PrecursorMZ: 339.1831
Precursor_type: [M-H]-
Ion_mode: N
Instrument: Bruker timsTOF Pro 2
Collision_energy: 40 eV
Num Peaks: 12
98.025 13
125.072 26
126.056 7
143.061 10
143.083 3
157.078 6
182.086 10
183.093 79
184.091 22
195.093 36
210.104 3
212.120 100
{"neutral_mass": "340.1899", "formula": "C19H24N4O2", "fragments": "212.120 C13H14N3-; 195.093 C13H11N2-; 183.093 C12H11N2-; 182.086 C12H10N2-; 143.061 C9H7N2-; 126.056 C6H8NO2-; 125.072 C6H9N2O-; 98.025 C4H4NO2-", "smiles": "O=C(CCC(=O)N1CCCC1c1nc(-c2ccccc2)c[nH]1)NCC", "name": "N-ethyl-4-oxo-4-[2-(4-phenyl-1H-imidazol-2-yl)pyrrolidin-1-yl]butanamide"}
